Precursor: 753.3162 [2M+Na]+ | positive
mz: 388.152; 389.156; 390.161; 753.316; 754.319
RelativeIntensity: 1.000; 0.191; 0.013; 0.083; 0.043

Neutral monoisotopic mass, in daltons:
365.1627
So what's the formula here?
C22H23NO4
Main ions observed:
388.152 C22H23NNaO4+
Which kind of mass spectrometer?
Bruker timsTOF Pro 2
Which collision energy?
20 eV
CCS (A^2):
266.4
